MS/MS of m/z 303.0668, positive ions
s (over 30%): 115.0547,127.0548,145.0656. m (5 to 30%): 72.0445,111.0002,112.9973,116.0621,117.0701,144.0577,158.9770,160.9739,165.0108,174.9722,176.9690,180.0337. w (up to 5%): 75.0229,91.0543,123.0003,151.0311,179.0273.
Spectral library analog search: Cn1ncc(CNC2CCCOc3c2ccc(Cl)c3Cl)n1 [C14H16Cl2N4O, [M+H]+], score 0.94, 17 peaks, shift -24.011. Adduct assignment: [M+H]+. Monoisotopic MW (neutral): 302.0589. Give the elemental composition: C13H16Cl2N2O2. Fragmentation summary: 158.9770 C7H5Cl2+, 145.0656 C10H9O+, 72.0445 C3H6NO+. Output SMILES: C1CCC(NC(=O)N(C)C)c2ccc(Cl)c(Cl)c2O1. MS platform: Bruker timsTOF Pro 2. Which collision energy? 60 eV. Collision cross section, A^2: 164.5.
